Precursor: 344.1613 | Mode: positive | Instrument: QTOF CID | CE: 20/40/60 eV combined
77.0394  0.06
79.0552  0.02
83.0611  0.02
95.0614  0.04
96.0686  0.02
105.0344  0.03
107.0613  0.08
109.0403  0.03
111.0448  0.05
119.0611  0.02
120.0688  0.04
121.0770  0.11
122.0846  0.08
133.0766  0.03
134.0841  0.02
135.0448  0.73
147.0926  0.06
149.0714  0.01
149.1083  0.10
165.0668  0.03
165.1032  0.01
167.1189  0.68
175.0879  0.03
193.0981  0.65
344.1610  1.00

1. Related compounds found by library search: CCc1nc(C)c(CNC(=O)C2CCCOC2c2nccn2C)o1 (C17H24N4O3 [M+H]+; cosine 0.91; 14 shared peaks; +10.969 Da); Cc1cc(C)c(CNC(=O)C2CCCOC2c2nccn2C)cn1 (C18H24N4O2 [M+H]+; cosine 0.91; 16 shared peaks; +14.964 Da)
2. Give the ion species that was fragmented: [M+H]+
3. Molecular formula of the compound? C18H21N3O4
4. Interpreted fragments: 193.0981 C10H13N2O2+, 167.1189 C9H15N2O+, 149.1083 C9H13N2+, 147.0926 C9H11N2+, 135.0448 C8H7O2+, 122.0846 C7H10N2+, 121.0770 C7H9N2+, 107.0613 C6H7N2+
5. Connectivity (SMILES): Cn1ccnc1C1OCCCC1C(=O)NCc1ccc2c(c1)OCO2
6. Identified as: (2R,3R)-N-[(1,3-dioxaindan-5-yl)methyl]-2-(1-methyl-1H-imidazol-2-yl)oxane-3-carboxamide
